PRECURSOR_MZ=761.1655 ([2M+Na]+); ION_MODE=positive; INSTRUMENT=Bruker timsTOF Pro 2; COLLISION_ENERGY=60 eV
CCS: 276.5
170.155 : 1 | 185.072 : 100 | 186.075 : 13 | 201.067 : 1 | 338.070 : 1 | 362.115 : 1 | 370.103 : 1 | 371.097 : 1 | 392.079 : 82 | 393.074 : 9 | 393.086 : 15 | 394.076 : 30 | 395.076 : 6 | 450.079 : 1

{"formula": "C19H16ClN3O3", "smiles": "COC(=O)c1ccc(NC(=O)c2cc(C)n(-c3ccccc3)n2)cc1Cl"}
